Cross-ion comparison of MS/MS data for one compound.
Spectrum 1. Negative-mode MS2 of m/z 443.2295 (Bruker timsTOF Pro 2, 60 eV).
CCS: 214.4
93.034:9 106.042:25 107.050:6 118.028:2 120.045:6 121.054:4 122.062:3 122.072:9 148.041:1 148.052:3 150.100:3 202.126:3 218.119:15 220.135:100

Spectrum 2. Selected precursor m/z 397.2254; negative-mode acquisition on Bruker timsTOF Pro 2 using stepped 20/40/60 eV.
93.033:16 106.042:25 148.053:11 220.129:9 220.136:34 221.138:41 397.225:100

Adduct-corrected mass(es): 398.2313 from 443.2295 as [M+HCOO]-, 398.2327 from 397.2254 as [M-H]-.
FORMULA	C22H30N4O3
FRAGMENTS	from the [M+HCOO]- precursor, 220.135 C13H18NO2-, 218.119 C13H16NO2-, 122.072 C6H8N3-, 106.042 C5H4N3-, 93.034 C6H5O-
SMILES	Cn1nc(C2CCC2)cc1NC(=O)N(Cc1cccc(O)c1)C1CCC(O)CC1
